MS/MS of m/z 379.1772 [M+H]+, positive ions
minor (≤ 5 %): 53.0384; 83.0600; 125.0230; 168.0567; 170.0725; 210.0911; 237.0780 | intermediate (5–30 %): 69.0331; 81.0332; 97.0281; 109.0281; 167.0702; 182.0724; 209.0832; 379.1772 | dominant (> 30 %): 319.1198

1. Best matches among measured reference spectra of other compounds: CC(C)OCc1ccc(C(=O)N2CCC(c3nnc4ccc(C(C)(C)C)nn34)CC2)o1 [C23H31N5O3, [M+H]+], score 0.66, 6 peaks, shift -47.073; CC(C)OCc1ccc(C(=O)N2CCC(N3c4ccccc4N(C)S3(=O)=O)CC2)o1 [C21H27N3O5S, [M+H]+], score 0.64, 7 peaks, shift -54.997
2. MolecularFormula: C18H23FN4O4
3. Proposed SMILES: Cc1nc(N2CCN(C(=O)c3ccc(COC(C)C)o3)CC2)[nH]c(=O)c1F
4. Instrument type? Orbitrap ID-X
5. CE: NCE 15/20/60 merged
